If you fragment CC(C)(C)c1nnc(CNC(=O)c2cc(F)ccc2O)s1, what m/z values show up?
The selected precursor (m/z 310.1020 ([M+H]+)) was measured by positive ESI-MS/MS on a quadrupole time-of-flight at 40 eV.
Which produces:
strong (>30%): 139.0197 [C7H4FO2+] 143.0645 172.0912
medium (5-30%): 83.0301 [C5H4F+] 87.0022 [C2H3N2S+] 111.0247 [C6H4FO+]
weak (<5%): 93.0706 127.0585 155.0646
